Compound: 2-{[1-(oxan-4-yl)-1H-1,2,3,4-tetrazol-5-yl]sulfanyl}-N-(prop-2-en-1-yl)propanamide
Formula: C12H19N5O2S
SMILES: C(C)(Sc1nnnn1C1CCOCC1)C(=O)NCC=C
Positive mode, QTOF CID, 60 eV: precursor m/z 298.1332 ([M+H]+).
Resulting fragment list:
over 30%: 65.039 [C5H5+] / 67.054 [C5H7+] / 70.995 [C3H3S+] / 72.003 [C3H4S+] / 84.045 [C4H6NO+] / 84.081 [C5H10N+] / 98.060 [C5H8NO+] / 129.024 [C3H5N4S+] | 5 to 30%: 67.043 [C4H5N+] / 68.049 [C4H6N+] / 82.063 / 85.063 [C5H9O+] / 91.053 / 91.056 / 96.048 / 99.025 / 101.018 / 117.072 / 129.020
